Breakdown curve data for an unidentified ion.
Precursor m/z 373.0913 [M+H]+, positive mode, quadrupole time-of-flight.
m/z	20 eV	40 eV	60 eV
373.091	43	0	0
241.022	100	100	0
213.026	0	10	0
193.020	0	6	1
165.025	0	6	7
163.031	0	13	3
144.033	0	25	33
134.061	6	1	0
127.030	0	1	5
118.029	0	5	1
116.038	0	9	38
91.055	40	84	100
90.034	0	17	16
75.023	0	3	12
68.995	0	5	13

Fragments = 91.055 C7H7+; 75.023 C6H3+; 68.995 CF3+
Formula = C18H11F3N4O2
Smiles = FC(F)(F)c1nc(-c2ccc(-c3nc(Cc4ccccc4)no3)cc2)no1
